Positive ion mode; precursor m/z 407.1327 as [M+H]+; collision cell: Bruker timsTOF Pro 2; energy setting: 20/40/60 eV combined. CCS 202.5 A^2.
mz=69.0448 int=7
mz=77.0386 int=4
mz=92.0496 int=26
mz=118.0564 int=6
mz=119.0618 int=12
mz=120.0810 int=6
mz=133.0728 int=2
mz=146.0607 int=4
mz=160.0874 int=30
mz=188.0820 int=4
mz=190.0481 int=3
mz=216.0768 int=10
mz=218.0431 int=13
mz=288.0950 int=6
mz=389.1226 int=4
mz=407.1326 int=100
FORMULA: C19H17F3N4O3
PRECURSOR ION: C19H18F3N4O3+
SMILES: c1ccccc1N1N=C(C(=O)Nc2cccc(OCC(F)(F)F)c2)NC(C)C1=O
